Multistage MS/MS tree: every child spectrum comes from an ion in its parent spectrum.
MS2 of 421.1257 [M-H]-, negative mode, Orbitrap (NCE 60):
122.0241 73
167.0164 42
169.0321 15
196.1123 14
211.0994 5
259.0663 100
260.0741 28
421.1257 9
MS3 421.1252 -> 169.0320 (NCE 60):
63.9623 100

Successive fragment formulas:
C20H25N2O4S2- -(C12H16N2O2S)-> C8H9O2S-
1. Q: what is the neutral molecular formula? C20H26N2O4S2
2. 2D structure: Cc1ccc(C)c(S(=O)(=O)Nc2ccc(S(=O)(=O)NC3CCCCC3)cc2)c1
